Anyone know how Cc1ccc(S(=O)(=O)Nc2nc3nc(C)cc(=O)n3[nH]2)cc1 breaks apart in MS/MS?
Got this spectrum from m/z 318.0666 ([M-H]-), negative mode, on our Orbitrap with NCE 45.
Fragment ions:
'63.962': 10 <O2S->
'91.055': 5 <C7H7->
'93.009': 8
'107.025': 6
'108.032': 8
'140.022': 6
'155.016': 100 <C7H7O2S->
'163.049': 74
